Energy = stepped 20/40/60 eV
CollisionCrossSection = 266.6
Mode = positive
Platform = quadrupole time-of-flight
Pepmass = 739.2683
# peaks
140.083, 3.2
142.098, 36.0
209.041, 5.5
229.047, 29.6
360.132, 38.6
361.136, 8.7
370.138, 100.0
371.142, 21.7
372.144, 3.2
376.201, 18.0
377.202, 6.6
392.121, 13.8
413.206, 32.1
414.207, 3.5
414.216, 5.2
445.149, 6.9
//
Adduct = [2M+H]+
Formula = C17H18F3N3O3
Fragments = 142.098 C6H12N3O+
Smiles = O=C(C1CC1c1ccc(OC(F)(F)F)cc1)N1CCN2C(=O)NCC2C1
